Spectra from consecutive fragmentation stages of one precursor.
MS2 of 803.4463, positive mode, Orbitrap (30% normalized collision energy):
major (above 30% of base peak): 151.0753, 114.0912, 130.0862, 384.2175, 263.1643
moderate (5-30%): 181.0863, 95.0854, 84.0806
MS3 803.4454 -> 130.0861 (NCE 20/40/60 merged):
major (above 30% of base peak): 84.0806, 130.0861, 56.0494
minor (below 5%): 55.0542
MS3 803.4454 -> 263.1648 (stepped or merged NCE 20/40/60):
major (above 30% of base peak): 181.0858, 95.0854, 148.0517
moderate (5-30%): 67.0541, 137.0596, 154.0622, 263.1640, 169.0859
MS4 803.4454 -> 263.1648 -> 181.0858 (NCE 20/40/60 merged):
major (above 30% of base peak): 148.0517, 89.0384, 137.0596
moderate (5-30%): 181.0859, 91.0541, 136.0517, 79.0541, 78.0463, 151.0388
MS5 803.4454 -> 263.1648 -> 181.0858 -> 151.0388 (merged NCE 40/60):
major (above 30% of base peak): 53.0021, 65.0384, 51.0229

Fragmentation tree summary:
C46H63N2O10+ -(C40H51NO8)-> C6H12NO2+
C46H63N2O10+ -(C30H40N2O7)-> C16H23O3+ -(C6H10)-> C10H13O3+ -(C2H6)-> C8H7O3+
Adduct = [M+H]+
Formula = C46H62N2O10
Smiles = COc1ccc(CCC(OC(=O)C2CCCCN2C(=O)C(c2cc(OC)c(OC)c(OC)c2)C2CCCCC2)c2cccc(OCCN3CCOCC3)c2)cc1OC
Name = SAFit2
